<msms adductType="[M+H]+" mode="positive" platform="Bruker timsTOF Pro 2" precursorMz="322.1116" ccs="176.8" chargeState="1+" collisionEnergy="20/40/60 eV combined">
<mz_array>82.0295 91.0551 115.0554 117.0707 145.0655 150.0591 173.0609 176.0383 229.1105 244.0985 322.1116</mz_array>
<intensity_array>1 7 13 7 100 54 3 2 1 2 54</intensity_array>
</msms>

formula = C16H19NO4S
smiles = CCS(=O)(=O)C1CN(C(=O)Cc2coc3cc(C)ccc23)C1
